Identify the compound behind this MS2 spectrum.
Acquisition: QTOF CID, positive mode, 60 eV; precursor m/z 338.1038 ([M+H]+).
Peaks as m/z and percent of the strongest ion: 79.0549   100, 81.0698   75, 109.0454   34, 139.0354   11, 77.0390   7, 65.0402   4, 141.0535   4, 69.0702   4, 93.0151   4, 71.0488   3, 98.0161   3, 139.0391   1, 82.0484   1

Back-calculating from [M+H]+, 338.1038 - 1.0073 yields a neutral mass of 337.0965 Da.
There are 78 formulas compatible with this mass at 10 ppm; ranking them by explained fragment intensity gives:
C12H13ClFN9 -0.4 ppm, 99%
C12H12F5N5O +1.0 ppm, 99%
C14H18F3NO3S +1.7 ppm, 99%
Both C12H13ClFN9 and C14H18F3NO3S rationalize the MS/MS pattern to the same extent, and the correct formula is C14H18F3NO3S (+1.7 ppm, RDBE 5).
Breaking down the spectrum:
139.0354 C8H5F2+, loss of C6H14FNO3S
81.0698 C6H9+, loss of C8H10F3NO3S
77.0390 C6H5+, loss of C8H14F3NO3S; phenyl
71.0488 C4H7O+, loss of C10H12F3NO2S
69.0702 C5H9+, loss of C9H10F3NO3S
Matched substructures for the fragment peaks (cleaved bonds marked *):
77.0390 *c1ccc(*)cc1
Solution: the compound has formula C14H18F3NO3S and SMILES O=S(=O)(NC1CCCOCC1)c1ccc(CC(F)(F)F)cc1.
Caveat: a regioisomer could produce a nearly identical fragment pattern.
